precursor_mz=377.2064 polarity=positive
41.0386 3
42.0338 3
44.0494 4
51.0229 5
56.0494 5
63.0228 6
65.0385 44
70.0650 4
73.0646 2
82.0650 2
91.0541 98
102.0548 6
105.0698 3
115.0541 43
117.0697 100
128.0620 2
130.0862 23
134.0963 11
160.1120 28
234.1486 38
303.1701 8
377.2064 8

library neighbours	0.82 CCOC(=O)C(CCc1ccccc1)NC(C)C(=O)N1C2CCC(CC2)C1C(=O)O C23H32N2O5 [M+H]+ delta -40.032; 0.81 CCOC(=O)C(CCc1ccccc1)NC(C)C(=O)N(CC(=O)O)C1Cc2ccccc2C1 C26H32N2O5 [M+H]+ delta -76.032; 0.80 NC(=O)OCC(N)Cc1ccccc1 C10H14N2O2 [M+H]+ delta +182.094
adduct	[M+H]+
neutral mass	376.1998
formula	C20H28N2O5
fragments	234.1486 C14H20NO2+; 160.1120 C11H14N+; 134.0963 C9H12N+; 130.0862 C6H12NO2+; 117.0697 C9H9+; 115.0541 C9H7+; 91.0541 C7H7+; 65.0385 C5H5+
name	enalapril
smiles	C(C)(NC(CCc1ccccc1)C(=O)OCC)C(=O)N1CCCC1C(=O)O
instrument	Orbitrap ID-X, MSn scans merged into one pseudo-MS2
collision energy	NCE 20/30/40/60 merged
